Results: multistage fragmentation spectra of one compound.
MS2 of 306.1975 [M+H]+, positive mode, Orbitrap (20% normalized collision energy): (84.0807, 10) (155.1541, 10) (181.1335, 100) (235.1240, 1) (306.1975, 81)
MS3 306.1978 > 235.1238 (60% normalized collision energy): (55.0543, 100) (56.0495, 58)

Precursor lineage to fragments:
C17H25FN3O+ -(C4H9N)-> C13H16FN2O+
Which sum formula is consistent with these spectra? C17H24FN3O. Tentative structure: C1CCN(CC2CCN(C(=O)Nc3cccc(F)c3C)C2)C1.
